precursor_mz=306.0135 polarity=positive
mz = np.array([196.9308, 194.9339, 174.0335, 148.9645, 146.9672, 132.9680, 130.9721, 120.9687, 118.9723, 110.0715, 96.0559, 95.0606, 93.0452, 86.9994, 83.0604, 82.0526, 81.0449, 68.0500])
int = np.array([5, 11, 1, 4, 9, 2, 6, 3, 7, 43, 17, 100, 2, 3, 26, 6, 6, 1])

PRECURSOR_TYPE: [M+H]+. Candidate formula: C10H12ClN3O2S2. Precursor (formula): C10H13ClN3O2S2+. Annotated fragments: 194.9339 C5H4ClO2S2+; 110.0715 C5H8N3+; 96.0559 C4H6N3+; 95.0606 C5H7N2+; 83.0604 C4H7N2+. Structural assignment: Cc1cc(S(=O)(=O)NCc2ccnn2C)sc1Cl. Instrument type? Bruker timsTOF Pro 2. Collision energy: 40 eV. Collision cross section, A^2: 167.4.
